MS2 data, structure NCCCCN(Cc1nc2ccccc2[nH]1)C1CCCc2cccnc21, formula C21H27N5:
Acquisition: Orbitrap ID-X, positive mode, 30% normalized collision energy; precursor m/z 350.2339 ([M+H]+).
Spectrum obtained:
high (> 30 %): 84.081; 132.081; 147.092; 148.087; 201.139; 232.181; 279.161. mid (5–30 %): 72.081; 86.096; 99.092; 134.097; 149.107; 161.107; 202.134; 262.134; 350.234.
